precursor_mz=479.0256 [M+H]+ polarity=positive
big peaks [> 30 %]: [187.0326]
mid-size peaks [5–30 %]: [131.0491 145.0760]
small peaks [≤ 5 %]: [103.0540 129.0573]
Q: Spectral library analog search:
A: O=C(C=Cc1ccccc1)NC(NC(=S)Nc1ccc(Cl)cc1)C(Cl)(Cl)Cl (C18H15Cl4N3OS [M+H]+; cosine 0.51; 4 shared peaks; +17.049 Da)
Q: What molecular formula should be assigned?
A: C21H17Cl3N4OS
Q: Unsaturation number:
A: 14
Q: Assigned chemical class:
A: Cinnamic acids and derivatives / Cinnamic acid amides
Q: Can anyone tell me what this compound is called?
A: salubrinal
Q: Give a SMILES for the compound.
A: O=C(C=Cc1ccccc1)NC(NC(=S)Nc1cccc2cccnc12)C(Cl)(Cl)Cl
Q: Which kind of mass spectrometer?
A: Orbitrap ID-X
Q: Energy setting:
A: NCE 60%
